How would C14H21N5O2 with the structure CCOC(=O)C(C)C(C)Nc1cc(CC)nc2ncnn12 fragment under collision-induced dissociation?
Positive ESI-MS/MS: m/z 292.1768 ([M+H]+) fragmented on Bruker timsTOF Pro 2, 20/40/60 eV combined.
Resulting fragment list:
- large (30-100%): 164.0935 [C7H10N5+], 292.1776 [C14H22N5O2+]
- medium (5-30%): 122.0715, 123.0669, 149.0700, 190.0728, 190.1094 [C9H12N5+]
- small (0-5%): 67.0294, 95.0354, 96.0560, 137.0825, 175.0492, 264.1457 [C12H18N5O2+]
CCS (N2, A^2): 172.8
